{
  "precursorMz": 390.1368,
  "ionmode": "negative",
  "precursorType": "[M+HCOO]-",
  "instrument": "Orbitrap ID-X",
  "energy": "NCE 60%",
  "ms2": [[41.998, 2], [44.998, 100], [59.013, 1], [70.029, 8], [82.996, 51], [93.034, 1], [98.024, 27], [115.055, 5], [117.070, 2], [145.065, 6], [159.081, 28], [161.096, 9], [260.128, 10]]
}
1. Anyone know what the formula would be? C19H23NO3S
2. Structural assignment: CC(O)(CNC(=O)C1(c2ccccc2)CCOCC1)c1cccs1
